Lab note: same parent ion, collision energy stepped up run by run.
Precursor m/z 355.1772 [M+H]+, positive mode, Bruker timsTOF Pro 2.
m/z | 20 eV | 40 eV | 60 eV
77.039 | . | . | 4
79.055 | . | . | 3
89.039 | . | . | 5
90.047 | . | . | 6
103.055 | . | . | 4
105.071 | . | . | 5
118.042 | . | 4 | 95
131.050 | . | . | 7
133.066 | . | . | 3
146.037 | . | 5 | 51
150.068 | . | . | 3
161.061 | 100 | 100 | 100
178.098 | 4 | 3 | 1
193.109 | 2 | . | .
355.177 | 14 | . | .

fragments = 161.061 C10H9O2+
formula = C19H22N4O3
smiles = COc1ccc2oc(CNC3CCCN(c4ncc[nH]c4=O)C3)cc2c1
